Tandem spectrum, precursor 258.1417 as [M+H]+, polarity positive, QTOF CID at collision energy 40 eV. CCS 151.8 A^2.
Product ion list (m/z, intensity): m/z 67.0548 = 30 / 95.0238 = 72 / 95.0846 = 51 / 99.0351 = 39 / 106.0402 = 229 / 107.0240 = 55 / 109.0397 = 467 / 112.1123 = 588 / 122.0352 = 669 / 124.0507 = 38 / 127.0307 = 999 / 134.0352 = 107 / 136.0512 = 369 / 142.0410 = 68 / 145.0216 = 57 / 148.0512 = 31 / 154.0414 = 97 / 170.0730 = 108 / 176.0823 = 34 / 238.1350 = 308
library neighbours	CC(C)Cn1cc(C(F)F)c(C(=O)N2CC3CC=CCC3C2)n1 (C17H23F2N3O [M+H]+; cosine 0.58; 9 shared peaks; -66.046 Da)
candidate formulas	C14H21ClFN (-0.9 ppm), C12H17F2N3O (+1.8 ppm), C9H18F3N3O2 (-2.7 ppm), C11H22ClF2NO (-5.3 ppm), C7H20FN5O2S (+8.7 ppm); 9 CHNOPSFCl formulas within 10 ppm
formula	C12H17F2N3O
fragments	238.1350 C12H17FN3O+, 170.0730 C7H9FN3O+, 136.0512 C6H6N3O+, 127.0307 C5H4FN2O+, 122.0352 C5H4N3O+, 112.1123 C7H14N+, 109.0397 C5H5N2O+, 106.0402 C5H4N3+
groups	amide, pyrazole, long alkyl chain
name	1-[3-(difluoromethyl)-1H-pyrazole-4-carbonyl]azocane
smiles	O=C(c1c[nH]nc1C(F)F)N1CCCCCCC1
